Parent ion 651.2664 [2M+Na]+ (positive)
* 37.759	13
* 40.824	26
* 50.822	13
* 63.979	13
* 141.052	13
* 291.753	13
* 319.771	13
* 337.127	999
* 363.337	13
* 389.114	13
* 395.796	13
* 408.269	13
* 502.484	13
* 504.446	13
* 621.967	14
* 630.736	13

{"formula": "C16H18N4O3", "fragments": "337.127 C16H18N4NaO3+", "smiles": "COc1cccc(C(=O)N2CCN(C(=O)c3ncc[nH]3)CC2)c1", "instrument": "Bruker timsTOF Pro 2", "collision_energy": "20/40/60 eV combined", "ccs": "234.0"}
